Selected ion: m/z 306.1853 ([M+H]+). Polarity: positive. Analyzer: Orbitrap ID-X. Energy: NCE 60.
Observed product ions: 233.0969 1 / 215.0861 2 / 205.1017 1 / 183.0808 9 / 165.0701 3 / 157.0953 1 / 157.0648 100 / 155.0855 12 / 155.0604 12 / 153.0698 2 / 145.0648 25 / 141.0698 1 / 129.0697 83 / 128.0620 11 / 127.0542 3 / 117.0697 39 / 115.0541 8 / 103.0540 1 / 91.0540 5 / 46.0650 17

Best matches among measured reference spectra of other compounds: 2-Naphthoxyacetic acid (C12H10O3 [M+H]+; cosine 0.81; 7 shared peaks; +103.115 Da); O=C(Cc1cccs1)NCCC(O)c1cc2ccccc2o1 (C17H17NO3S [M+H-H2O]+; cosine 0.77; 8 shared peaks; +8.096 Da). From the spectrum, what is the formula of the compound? C21H23NO. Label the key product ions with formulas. 157.0648 C11H9O+; 145.0648 C10H9O+; 129.0697 C10H9+; 117.0697 C9H9+; 46.0650 C2H8N+. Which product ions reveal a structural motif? 91.0540 = benzyl/tropylium. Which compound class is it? Naphthalenes. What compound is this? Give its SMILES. CN(C)C(CCOc1cccc2ccccc12)c1ccccc1. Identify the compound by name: Dapoxetine.
